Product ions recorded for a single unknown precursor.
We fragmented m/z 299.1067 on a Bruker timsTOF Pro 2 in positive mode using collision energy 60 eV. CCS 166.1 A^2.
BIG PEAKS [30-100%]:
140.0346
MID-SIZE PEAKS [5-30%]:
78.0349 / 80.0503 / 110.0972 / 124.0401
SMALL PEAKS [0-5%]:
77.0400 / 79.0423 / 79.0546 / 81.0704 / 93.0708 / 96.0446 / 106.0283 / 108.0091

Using [M+H]+, the arithmetic 299.1067 - 1.0073 gives 298.0994 Da for M.
Of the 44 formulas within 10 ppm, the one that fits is C13H18N2O4S (+2.3 ppm, RDBE 6).
Product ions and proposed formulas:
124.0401 C6H6NO2+, loss of C7H13NO2S
110.0972 C7H12N+, loss of C6H7NO4S
108.0091 C5H2NO2+, loss of C8H17NO2S
81.0704 C6H9+, loss of C7H10N2O4S
80.0503 C5H6N+, loss of C8H13NO4S
79.0423 C5H5N+, loss of C8H14NO4S
78.0349 C5H4N+, loss of C8H15NO4S
Bond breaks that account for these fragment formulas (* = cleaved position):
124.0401 *c1cc(C(=O)O)n(C)c1
110.0972 *N1CC2CCCC2C1
108.0091 *c1cc(C(=O)O)n(*)c1
80.0503 *c1cc(*)n(C)c1
Result: 1-methyl-4-{octahydrocyclopenta[c]pyrrole-2-sulfonyl}-1H-pyrrole-2-carboxylic acid | C13H18N2O4S | Cn1cc(S(=O)(=O)N2CC3CCCC3C2)cc1C(=O)O
